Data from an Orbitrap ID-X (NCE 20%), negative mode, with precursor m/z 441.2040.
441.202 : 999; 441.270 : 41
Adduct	[M-H]-
Candidate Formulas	C25H26N6O2 (-1.0 ppm), C27H29F3O2 (-1.6 ppm), C21H37ClF2O3S (-1.6 ppm), C14H28F6N6O3 (-3.2 ppm), C26H35O2PS (+3.9 ppm); 72 CHNOPSFCl formulas within 5 ppm
Formula	C25H26N6O2
